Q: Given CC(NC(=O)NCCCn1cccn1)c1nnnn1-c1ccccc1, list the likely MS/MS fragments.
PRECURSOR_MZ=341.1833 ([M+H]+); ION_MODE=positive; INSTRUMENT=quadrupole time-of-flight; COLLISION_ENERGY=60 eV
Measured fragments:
strong (>30%): 81.045 109.077
medium (5-30%): 69.045 92.050 119.061 145.077 152.083
weak (<5%): 147.067
